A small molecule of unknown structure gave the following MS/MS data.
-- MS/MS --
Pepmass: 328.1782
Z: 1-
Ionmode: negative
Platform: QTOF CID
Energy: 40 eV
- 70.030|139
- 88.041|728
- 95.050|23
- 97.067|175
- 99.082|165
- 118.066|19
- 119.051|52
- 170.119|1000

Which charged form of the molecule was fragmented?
[M-H]-
Provide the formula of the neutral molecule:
C17H23N5O2
What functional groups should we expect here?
amide, benzene ring
Best-matching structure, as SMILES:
CC(OC1CCCCC1)C(=O)NCc1ccc(-c2nnn[nH]2)cc1
